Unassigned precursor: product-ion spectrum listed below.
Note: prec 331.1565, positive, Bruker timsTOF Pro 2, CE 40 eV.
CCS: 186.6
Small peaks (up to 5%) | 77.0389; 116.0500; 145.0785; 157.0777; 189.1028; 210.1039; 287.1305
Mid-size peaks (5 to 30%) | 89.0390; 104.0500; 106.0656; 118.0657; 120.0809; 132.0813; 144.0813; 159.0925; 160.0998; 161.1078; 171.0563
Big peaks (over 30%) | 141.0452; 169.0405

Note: [M+H]+ assumed; M = 331.1565 - 1.0073 = 330.1492 Da.
Considering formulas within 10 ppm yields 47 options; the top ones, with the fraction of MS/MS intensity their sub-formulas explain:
C17H19FN4O2 +0.1 ppm, 100%
C18H23N2O2P -1.5 ppm, 99%
C20H18N4O +3.5 ppm, 97%
Rather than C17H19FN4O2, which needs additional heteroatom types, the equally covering C20H18N4O is selected (+3.5 ppm, RDBE 14).
Interpretation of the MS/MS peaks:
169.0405 C10H5N2O+, loss of C10H14N2
161.1078 C10H13N2+, loss of C10H6N2O
160.0998 C10H12N2+, loss of C10H7N2O
141.0452 C9H5N2+, loss of C11H14N2O
104.0500 C7H6N+, loss of C13H13N3O
Here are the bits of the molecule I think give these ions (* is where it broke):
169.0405 *c1oc(-c2ccccc2)nc1C#N
161.1078 *N1CCN(c2ccccc2)CC1
160.0998 *N1CCN(c2ccccc2)CC1
The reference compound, N#Cc1nc(-c2ccccc2)oc1N1CCN(c2ccccc2)CC1, has the formula C20H18N4O.
